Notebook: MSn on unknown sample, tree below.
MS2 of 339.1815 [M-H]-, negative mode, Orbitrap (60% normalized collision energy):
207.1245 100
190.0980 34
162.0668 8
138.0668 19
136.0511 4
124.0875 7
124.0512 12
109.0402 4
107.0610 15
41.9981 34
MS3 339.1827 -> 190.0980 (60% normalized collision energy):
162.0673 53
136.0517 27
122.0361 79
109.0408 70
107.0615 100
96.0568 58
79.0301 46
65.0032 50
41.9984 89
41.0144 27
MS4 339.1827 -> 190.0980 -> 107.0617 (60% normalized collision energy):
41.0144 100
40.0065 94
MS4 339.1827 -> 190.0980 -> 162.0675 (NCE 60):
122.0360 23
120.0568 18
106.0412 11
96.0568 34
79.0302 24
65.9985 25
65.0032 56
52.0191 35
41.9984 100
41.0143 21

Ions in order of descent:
C19H23N4O2- -(C9H11NO)-> C10H12N3O- -(C4H5NO)-> C6H7N2-
C19H23N4O2- -(C9H11NO)-> C10H12N3O- -(C2H4)-> C8H8N3O-
- Formula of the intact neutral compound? C19H24N4O2
- What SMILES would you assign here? c1cc(CC(=O)NC2CCCN(c3nc(C)cc(=O)[nH]3)C2)ccc1C
